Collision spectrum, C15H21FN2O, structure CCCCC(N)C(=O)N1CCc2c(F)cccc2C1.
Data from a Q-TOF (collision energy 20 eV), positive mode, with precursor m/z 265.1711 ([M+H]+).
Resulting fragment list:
strong (>30%): 86.0967 [C5H12N+] 152.0878 [C9H11FN+]
medium (5-30%): 265.1705 [C15H22FN2O+]
CCS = 164.0
